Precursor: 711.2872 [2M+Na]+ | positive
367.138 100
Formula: C17H20N4O4
Instrument: Bruker timsTOF Pro 2
Collision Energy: 20 eV
Ccs: 247.1
